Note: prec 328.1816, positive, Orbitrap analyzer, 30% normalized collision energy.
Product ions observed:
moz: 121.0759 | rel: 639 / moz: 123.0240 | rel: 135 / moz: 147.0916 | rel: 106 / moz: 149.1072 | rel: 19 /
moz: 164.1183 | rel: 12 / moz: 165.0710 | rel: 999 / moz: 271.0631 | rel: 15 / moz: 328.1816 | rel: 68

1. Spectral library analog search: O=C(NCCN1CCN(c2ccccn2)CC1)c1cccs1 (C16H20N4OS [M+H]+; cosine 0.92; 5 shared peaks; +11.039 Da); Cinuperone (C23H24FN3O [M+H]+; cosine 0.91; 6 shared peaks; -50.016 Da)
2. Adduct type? [M+H]+
3. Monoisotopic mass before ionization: 327.1747
4. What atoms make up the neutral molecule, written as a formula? C19H22FN3O
5. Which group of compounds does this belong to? Organooxygen compounds / Carbonyl compounds
6. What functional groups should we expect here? ketone, tertiary amine, benzene ring, pyridine, piperazine, aryl fluoride
7. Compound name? Azaperone
8. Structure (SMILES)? O=C(CCCN1CCN(c2ccccn2)CC1)c1ccc(F)cc1
